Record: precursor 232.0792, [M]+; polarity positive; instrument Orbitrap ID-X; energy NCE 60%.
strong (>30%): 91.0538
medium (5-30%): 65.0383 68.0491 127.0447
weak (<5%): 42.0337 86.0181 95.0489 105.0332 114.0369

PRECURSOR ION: C13H14NOS+
FRAGMENTS: 127.0447 C6H9NS+, 91.0538 C7H7+
DIAGNOSTIC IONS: 105.0332 = benzoyl
FORMULA: C13H14NOS+
CLASS: Organic oxygen compounds > Organooxygen compounds > Carbonyl compounds
GROUPS: ketone; benzene ring; thiazole
NAME: Alagebrium
SMILES: Cc1sc[n+](CC(=O)c2ccccc2)c1C
